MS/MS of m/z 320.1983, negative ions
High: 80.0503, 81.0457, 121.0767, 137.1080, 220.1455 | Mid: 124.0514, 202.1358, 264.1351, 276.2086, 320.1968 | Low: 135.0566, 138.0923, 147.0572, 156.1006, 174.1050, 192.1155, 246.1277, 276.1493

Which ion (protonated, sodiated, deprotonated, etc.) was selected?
[M-H]-
Which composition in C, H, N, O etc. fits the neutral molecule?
C17H27N3O3
Report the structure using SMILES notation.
Cc1cc(C(=O)N2CCCCC2CCC(=O)O)nn1C(C)(C)C
Which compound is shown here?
3-[1-(1-tert-butyl-5-methyl-1H-pyrazole-3-carbonyl)piperidin-2-yl]propanoic acid
Instrument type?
Bruker timsTOF Pro 2
Energy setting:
40 eV
CCS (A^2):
189.5
